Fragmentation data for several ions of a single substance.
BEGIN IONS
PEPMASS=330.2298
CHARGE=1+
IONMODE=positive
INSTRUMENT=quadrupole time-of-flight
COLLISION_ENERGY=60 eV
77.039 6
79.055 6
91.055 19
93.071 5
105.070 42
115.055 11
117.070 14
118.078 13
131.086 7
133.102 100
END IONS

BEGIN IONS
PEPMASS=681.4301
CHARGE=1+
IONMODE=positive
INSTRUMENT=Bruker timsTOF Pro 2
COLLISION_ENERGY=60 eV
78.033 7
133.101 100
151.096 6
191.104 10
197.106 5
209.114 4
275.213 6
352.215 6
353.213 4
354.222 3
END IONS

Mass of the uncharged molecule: 329.2225 from 330.2298 as [M+H]+; 329.2204 from 681.4301 as [2M+Na]+.
- Which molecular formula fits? C18H27N5O
- Which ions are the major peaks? from the [M+H]+ precursor, 133.102 C10H13+, 118.078 C9H10+, 117.070 C9H9+, 105.070 C8H9+, 91.055 C7H7+
- Resolved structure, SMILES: COC1CCCN(c2nnnn2Cc2c(C)cc(C)cc2C)CC1
